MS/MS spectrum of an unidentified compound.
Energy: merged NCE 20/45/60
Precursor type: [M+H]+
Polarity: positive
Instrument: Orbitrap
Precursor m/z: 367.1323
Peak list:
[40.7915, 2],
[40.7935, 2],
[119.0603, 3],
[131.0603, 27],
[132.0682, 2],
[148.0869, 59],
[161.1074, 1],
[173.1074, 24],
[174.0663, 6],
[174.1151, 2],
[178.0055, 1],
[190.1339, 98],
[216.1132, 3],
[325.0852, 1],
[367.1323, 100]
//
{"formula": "C20H19ClN4O", "smiles": "c1cc2c(cc1CNC(=O)c1cc3cc(Cl)ccc3[nH]1)ncn2CCC", "name": "5-CHLORO-N-[(1-PROPYL-1H-1,3-BENZODIAZOL-5-YL)METHYL]-1H-INDOLE-2-CARBOXAMIDE"}
